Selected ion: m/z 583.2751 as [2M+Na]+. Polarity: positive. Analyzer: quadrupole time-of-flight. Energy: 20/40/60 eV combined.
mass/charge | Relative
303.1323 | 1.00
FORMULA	C14H20N2O4
FRAGMENTS	303.1323 C14H20N2NaO4+
